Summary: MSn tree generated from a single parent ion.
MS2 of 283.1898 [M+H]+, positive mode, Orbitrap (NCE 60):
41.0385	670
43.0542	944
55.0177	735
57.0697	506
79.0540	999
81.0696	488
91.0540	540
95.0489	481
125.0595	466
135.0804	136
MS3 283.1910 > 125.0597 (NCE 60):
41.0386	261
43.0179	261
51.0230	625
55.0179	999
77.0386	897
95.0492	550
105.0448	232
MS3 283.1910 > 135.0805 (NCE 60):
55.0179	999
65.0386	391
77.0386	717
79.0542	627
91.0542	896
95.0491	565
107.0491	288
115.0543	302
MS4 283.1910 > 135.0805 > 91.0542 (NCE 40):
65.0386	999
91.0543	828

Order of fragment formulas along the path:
C16H27O4+ -(C9H18O2)-> C7H9O2+
C16H27O4+ -(C7H16O3)-> C9H11O+ -(C2H4O)-> C7H7+
1. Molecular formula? C16H26O4
2. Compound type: Benzopyrans
3. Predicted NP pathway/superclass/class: Polyketides / Meroterpenoids
4. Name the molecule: Koninginin E
5. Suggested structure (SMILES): CCCCCCC(O)C1CCC2=C(O1)C(O)CCC2=O
